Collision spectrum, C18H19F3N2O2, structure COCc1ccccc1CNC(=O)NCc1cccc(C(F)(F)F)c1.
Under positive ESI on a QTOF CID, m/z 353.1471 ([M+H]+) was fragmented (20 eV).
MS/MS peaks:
321.1216	529	C17H16F3N2O+
178.0871	25	C10H12NO2+
176.0691	51	C8H9F3N+
159.0423	27	C8H6F3+
152.1065	36	C9H14NO+
146.0613	31
120.0813	999	C8H10N+
105.0700	57	C8H9+
Ion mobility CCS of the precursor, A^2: 176.3
